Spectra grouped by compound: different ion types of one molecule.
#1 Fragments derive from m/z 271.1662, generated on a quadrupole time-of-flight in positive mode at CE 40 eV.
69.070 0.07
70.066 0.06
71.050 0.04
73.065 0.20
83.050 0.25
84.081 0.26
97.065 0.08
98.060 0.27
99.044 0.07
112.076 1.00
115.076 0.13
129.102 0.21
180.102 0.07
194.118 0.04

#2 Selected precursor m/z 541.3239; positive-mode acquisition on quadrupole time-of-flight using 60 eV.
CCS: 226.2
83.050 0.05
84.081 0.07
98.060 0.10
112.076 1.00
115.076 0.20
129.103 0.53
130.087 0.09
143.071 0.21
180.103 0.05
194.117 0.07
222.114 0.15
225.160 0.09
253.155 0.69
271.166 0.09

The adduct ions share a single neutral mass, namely 270.1589 from 271.1662 as [M+H]+, 270.1583 from 541.3239 as [2M+H]+.
formula	C13H22N2O4
fragments	from the [M+H]+ precursor, 129.102 C6H13N2O+; 112.076 C6H10NO+; 98.060 C5H8NO+; 84.081 C5H10N+; 83.050 C5H7O+
smiles	CN1CC(NC(=O)CC(C)(C)CC(=O)O)CCC1=O
